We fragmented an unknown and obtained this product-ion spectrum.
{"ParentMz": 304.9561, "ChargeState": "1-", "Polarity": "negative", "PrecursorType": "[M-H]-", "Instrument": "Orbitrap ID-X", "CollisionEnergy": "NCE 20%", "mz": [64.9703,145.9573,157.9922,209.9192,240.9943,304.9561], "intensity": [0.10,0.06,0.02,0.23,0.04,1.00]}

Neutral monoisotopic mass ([M-H]-): 304.9561 + 1.0073 = 305.9634 Da
31 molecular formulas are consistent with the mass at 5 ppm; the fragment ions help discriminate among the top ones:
C10H8Cl2N2O3S +0.4 ppm, 100%
C9H8ClN2O4PS +0.9 ppm, 100%
C8H4ClFN4O4S +2.6 ppm, 100%
C7H9Cl2FN2O4S -3.4 ppm, 100%
Tie-break: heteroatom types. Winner C10H8Cl2N2O3S (+0.4 ppm, RDBE 7); runner-up C9H8ClN2O4PS needs more element kinds.
Reading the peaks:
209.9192 C5H2Cl2NO2S-, loss of C5H5NO
145.9573 C5H2Cl2N-, loss of C5H5NO3S
64.9703 HO2S-, loss of C10H6Cl2N2O
Which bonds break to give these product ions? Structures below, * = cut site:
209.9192 *S(=O)(=O)c1cnc(Cl)c(Cl)c1
145.9573 *c1cnc(Cl)c(Cl)c1
The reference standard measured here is 5,6-dichloro-N-(furan-2-ylmethyl)pyridine-3-sulfonamide, C10H8Cl2N2O3S, O=S(=O)(NCc1ccco1)c1cnc(Cl)c(Cl)c1.
